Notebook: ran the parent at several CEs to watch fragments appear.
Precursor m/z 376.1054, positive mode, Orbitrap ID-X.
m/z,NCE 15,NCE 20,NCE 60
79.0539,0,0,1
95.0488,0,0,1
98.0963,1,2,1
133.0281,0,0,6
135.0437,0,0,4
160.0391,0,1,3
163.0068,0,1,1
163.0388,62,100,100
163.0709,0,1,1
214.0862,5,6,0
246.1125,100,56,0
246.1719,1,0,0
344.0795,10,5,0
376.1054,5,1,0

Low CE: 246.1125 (C14H16NO3+) most intense. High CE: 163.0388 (C9H7O3+) most intense.
How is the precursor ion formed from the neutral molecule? [M+H]+. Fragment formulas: 246.1125 C14H16NO3+, 163.0388 C9H7O3+. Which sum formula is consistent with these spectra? C18H18ClN3O4. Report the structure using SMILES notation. COC(=O)c1ccccc1C(=O)N1CCCC(Oc2ncc(Cl)cn2)C1.
